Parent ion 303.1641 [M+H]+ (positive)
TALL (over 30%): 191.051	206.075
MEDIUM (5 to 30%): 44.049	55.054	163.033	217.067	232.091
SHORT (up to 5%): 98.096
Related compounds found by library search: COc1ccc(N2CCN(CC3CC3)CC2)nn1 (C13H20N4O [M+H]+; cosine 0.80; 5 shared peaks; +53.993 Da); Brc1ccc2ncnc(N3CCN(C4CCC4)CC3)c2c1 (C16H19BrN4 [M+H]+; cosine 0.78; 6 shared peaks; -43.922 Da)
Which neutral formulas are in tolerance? C17H28Cl2 (+0.1 ppm), C16H22N4S (+1.0 ppm), C12H25ClF2N2O2 (-1.5 ppm); 9 CHNOPSFCl formulas within 5 ppm
Formula: C16H22N4S
Write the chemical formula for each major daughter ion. 232.091 C12H14N3S+, 217.067 C11H11N3S+, 206.075 C10H12N3S+, 191.051 C9H9N3S+, 55.054 C4H7+
Can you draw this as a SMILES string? CCc1cc2c(N3CCN(C4CCC4)CC3)ncnc2s1
Which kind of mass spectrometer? Orbitrap ID-X
Which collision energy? 60% (normalized)
